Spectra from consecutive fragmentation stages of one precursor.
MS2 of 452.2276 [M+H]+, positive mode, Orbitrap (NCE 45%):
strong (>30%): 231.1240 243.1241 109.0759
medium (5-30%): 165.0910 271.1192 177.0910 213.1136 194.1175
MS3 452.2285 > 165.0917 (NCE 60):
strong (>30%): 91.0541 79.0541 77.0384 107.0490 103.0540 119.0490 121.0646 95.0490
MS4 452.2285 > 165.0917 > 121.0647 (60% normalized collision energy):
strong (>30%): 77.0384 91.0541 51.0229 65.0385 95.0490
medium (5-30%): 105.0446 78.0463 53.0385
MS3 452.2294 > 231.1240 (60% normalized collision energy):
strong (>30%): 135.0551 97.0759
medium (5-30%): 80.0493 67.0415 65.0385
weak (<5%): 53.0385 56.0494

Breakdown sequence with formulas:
C24H30N5O4+ -(C14H17N5O2)-> C10H13O2+ -(C2H4O)-> C8H9O+
C24H30N5O4+ -(C12H15NO3)-> C12H15N4O+
Determine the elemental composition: C24H29N5O4. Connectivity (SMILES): c1(OC)ccc(CCNC(=O)Cn2c(-n3nc(C)cc3C)nc3c(c2=O)CCC3)cc1OC.
